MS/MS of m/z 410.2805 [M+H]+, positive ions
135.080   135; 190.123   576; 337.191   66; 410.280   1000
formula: C25H35N3O2
fragments: 337.191 C21H25N2O2+, 190.123 C12H16NO+, 135.080 C9H11O+
neutral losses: C4H11N (diethylamine) to 337.191
smiles: CCN(CC)Cc1ccc(C(=O)N(CCc2ccccc2OC)C2CCNC2)cc1
instrument: Orbitrap ID-X
collision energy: NCE 20%
